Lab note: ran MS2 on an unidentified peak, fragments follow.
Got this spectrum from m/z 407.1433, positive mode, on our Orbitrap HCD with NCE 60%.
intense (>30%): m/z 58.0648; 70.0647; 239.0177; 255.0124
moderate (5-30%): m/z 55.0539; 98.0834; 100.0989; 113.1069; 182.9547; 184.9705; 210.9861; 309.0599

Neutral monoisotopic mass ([M+H]+): 407.1433 - 1.0073 = 406.1360 Da
The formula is C19H27BrN4O (-2.0 ppm, RDBE 8).
Given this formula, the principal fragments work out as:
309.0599 C14H18BrN2O+, loss of C5H10N2
255.0124 C10H12BrN2O+, loss of C9H16N2
239.0177 C10H12BrN2+, loss of C9H16N2O
184.9705 C6H6BrN2+, loss of C13H22N2O
113.1069 C6H13N2+, loss of C13H15BrN2O
98.0834 C5H10N2+, loss of C14H18BrN2O
70.0647 C4H8N+, loss of C15H20BrN3O
58.0648 C3H8N+, loss of C16H20BrN3O
55.0539 C4H7+, loss of C15H21BrN4O
Substructures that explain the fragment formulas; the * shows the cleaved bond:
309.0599 *CC#CCOC1CCN(c2ccncc2Br)CC1
255.0124 *OC1CCN(c2ccncc2Br)CC1
239.0177 *C1CCN(c2ccncc2Br)CC1
113.1069 *CN1CCN(C)CC1
The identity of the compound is n1ccc(N2CCC(OCC#CCN3CCN(C)CC3)CC2)c(Br)c1, formula C19H27BrN4O.
